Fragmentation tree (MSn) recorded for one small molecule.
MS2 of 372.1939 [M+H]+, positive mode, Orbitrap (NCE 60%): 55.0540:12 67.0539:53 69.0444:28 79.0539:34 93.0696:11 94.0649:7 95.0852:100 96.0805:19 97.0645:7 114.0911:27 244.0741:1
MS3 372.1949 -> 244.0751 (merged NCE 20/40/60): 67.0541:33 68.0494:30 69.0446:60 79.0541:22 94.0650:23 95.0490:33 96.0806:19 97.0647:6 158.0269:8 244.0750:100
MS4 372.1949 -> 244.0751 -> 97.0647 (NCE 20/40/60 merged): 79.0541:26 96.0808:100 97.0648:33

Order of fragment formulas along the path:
C17H30N3O4S+ -(C8H16O)-> C9H14N3O3S+ -(C3H5N3O2S)-> C6H9O+
{"formula": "C17H29N3O4S", "smiles": "COC1(CS(=O)(=O)NC2CC(Cn3cccn3)CC2O)CCCCC1", "name": "rac-N-[(1R,2R)-2-hydroxy-4-[(1H-pyrazol-1-yl)methyl]cyclopentyl]-1-(1-methoxycyclohexyl)methanesulfonamide"}
